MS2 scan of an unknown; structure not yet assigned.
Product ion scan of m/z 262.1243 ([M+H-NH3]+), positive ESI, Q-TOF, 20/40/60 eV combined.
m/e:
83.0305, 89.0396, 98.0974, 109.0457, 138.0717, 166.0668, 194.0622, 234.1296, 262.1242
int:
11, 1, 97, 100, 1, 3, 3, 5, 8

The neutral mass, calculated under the [M+H-NH3]+ assumption, is 262.1243 + 16.0193 = 278.1436 Da.
13 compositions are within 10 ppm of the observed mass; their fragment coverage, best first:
C15H19FN2O2 +1.9 ppm, 100%
C8H16F2N8O +7.4 ppm, 100%
C8H19FN8S -0.6 ppm, 98%
C12H20F2N2O3 -2.3 ppm, 97%
Fragments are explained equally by C15H19FN2O2 and C8H16F2N8O; identified formula C15H19FN2O2 (+1.9 ppm, RDBE 7).
Reading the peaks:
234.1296 C14H17FNO+, loss of carbon monoxide (CO)
166.0668 C9H9FNO+, loss of C6H8O
109.0457 C7H6F+, loss of C8H11NO2; fluorobenzyl
98.0974 C6H12N+, loss of C9H5FO2
Likely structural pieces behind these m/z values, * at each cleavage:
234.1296 *CN(C(=O)Cc1ccc(F)cc1)C1CCCC1
166.0668 *CN(*)C(=O)Cc1ccc(F)cc1
109.0457 *Cc1ccc(F)cc1
98.0974 *CN(*)C1CCCC1
So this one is N-(carbamoylmethyl)-N-cyclopentyl-2-(4-fluorophenyl)acetamide, C15H19FN2O2, with SMILES c1cc(F)ccc1CC(=O)N(CC(N)=O)C1CCCC1.
